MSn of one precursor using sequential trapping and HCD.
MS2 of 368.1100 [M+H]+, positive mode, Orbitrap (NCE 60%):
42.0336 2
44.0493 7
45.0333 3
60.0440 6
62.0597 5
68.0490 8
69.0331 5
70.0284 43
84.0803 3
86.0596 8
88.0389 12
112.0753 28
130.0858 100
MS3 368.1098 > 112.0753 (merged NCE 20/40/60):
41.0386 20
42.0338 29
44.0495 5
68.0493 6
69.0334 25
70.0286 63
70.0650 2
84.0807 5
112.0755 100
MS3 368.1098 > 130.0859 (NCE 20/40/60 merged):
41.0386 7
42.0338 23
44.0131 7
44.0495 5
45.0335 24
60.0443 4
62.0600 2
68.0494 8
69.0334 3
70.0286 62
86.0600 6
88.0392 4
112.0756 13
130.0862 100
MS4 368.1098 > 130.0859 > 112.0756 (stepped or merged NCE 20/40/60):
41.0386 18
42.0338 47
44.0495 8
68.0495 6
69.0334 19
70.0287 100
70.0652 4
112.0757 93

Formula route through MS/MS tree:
C16H22N3O3S2+ -(C10H12N2O2S2)-> C6H10NO+
C16H22N3O3S2+ -(C10H10N2OS2)-> C6H12NO2+ -(H2O)-> C6H10NO+
FORMULA: C16H21N3O3S2
SMILES: O=C(CCCSc1nc2sc3c(c2c(=O)[nH]1)CCCC3)NCCO
